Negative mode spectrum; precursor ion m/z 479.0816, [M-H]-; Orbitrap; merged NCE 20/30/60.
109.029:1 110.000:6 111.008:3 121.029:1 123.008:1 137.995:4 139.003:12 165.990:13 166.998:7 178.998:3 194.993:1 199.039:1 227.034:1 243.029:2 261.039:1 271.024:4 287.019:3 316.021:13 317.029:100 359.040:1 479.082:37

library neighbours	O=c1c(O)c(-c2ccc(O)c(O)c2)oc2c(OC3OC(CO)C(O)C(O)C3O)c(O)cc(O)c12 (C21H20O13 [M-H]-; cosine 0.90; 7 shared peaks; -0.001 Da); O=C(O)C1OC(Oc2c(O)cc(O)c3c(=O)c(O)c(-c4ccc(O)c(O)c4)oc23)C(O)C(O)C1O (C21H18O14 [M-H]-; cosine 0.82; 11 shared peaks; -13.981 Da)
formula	C21H20O13
class	Flavonoid glycosides
smiles	O=c1c(O)c(-c2ccc(O)c(O)c2)oc2cc(OC3OC(CO)C(O)C(O)C3O)c(O)c(O)c12
name	Quercetagitrin
main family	Asteraceae
